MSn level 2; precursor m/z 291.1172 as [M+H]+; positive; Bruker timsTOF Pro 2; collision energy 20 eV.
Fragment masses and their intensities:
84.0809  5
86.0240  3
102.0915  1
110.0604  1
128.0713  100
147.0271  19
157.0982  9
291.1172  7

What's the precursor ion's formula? C15H19N2O2S+. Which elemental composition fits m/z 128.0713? C6H10NO2+. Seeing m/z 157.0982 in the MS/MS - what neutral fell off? C8H6S. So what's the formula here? C15H18N2O2S. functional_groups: alcohol; urea; benzene ring; pyrrolidine; thiophene. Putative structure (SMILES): CC1CC(O)CN1C(=O)NCc1cc2ccccc2s1.
